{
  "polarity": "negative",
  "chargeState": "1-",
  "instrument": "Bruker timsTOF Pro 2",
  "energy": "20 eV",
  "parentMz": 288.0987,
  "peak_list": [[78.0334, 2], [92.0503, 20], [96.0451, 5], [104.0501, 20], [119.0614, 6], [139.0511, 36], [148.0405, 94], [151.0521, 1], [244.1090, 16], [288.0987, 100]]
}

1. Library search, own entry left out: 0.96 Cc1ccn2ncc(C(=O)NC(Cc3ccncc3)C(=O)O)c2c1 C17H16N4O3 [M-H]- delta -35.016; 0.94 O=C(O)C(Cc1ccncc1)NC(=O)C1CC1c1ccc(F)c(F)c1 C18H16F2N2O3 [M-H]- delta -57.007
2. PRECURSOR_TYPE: [M-H]-
3. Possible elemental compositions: C14H15N3O4 (-1.0 ppm), C8H21Cl2N5O2 (-4.3 ppm), C15H11N7 (-5.6 ppm), C10H11N9O2 (+8.3 ppm); 31 CHNOPSFCl formulas within 10 ppm
4. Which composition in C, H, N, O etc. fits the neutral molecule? C14H15N3O4
5. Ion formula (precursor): C14H14N3O4-
6. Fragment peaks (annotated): 244.1090 C13H14N3O2-, 148.0405 C8H6NO2-, 139.0511 C6H7N2O2-, 104.0501 C7H6N-, 92.0503 C6H6N-
7. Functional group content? carboxylic acid, amide, pyridine
8. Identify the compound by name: 2-[(3,5-dimethyl-1,2-oxazol-4-yl)formamido]-3-(pyridin-4-yl)propanoic acid
9. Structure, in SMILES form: Cc1noc(C)c1C(=O)NC(Cc1ccncc1)C(=O)O
